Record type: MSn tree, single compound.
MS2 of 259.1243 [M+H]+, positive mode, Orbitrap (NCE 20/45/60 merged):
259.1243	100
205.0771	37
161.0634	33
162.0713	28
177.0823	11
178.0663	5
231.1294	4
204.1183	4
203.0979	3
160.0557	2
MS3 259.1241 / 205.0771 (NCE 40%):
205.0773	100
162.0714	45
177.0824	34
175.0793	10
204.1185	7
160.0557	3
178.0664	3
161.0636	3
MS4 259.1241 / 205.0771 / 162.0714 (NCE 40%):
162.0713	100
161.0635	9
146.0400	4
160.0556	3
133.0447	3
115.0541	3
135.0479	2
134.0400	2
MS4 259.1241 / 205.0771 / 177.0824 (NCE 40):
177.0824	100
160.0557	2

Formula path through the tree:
C15H16FN2O+, minus C4H6 gives C11H10FN2O+, minus CHNO gives C10H9FN+
C15H16FN2O+, minus C4H6 gives C11H10FN2O+, minus CO gives C10H10FN2+
- What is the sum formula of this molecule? C15H15FN2O
- What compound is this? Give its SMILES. c1c(F)ccc2c(C(=O)NCC3CC3)cc(C)nc12
